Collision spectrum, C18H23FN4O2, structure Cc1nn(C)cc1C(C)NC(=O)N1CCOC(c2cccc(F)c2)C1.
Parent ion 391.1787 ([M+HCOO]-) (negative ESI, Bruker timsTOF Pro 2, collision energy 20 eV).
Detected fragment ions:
Tall [30-100%]: 180.0829 345.1738
Medium [5-30%]: 137.0413
